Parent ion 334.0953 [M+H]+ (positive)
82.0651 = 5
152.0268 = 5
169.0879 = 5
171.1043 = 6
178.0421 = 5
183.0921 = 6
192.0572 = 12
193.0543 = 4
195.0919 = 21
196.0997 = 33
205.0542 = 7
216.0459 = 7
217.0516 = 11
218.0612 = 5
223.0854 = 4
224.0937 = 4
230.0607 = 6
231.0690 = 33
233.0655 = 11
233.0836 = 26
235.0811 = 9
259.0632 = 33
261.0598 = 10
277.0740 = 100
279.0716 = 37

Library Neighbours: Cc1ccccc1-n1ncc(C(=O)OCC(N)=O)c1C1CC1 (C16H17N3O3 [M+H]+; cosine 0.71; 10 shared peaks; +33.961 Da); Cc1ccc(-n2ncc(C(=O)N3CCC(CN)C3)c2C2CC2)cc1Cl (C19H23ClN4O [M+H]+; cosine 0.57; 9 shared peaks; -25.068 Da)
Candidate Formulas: C16H16ClN3O3 (0.0 ppm), C9H16ClN9OS (-2.0 ppm), C17H11N5O3 (+5.5 ppm); 71 CHNOPSFCl formulas within 10 ppm
Formula: C16H16ClN3O3
Fragments: 277.0740 C14H14ClN2O2+; 259.0632 C14H12ClN2O+; 233.0836 C13H14ClN2+; 231.0690 C13H12ClN2+; 196.0997 C13H12N2+
Smiles: Cc1ccc(-n2ncc(C(=O)OCC(N)=O)c2C2CC2)cc1Cl
Instrument: Bruker timsTOF Pro 2
Collision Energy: 40 eV
Ccs: 180.3
